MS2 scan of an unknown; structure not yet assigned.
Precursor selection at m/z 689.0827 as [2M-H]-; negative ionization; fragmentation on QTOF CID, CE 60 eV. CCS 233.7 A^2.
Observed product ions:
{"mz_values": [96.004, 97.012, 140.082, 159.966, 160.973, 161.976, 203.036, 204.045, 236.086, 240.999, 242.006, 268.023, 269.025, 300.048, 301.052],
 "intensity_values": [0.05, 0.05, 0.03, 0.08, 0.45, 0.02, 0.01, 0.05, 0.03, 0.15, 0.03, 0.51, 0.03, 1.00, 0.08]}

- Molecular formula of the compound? C12H15N3O5S2
- Structure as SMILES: COCCn1cc(NS(=O)(=O)c2cc(C(=O)O)sc2C)cn1
